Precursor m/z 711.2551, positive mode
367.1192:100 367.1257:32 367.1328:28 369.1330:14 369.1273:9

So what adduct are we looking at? [2M+Na]+
Neutral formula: C19H18F2N2O2
Unsaturation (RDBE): 11
Instrument: Bruker timsTOF Pro 2
CE: 40 eV
CCS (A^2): 244.1
